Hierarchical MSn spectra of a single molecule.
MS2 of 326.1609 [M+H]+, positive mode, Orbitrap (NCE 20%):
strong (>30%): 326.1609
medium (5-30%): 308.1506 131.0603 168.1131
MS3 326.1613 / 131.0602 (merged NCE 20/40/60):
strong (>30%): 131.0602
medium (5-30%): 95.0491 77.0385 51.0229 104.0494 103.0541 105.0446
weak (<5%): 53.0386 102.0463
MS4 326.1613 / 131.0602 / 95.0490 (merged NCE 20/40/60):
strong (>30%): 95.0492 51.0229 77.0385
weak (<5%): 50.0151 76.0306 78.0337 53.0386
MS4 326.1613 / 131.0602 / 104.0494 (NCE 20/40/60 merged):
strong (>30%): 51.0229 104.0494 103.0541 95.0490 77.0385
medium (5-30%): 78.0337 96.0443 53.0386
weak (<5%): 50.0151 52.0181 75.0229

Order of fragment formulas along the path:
C17H20N5O2+, minus C9H13N3O2 gives C8H7N2+, minus CHN gives C7H6N+
- Best-fit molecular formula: C17H19N5O2
- Structure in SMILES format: O=C(Cc1ccc2cn[nH]c2c1)Nc1cc(C2CCOCC2)[nH]n1
